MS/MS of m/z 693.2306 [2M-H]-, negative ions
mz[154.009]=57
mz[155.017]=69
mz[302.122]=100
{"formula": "C18H21NO4S", "precursor_ion": "C36H41N2O8S2-", "groups": "carboxylic acid, aniline nitrogen, sulfonamide, benzene ring", "smiles": "CC(C)c1ccc(N(C)S(=O)(=O)c2cccc(CC(=O)O)c2)cc1", "instrument": "Bruker timsTOF Pro 2", "collision_energy": "40 eV", "ccs": "249.1"}
